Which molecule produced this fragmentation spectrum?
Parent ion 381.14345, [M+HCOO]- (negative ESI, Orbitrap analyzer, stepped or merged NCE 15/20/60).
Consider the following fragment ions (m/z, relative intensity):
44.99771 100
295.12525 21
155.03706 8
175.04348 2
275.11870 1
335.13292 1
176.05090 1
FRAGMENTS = 295.12525 C18H16FN2O-
FORMULA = C18H19F3N2O
GROUPS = amide; primary amine; benzene ring; trifluoromethyl
SMILES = NC(CNC(=O)CC(c1ccccc1)C(F)(F)F)c1ccccc1
